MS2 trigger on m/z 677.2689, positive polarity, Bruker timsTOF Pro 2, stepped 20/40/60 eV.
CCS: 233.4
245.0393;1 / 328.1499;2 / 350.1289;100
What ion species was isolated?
[2M+Na]+
Proposed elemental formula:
C15H19F2N3O3
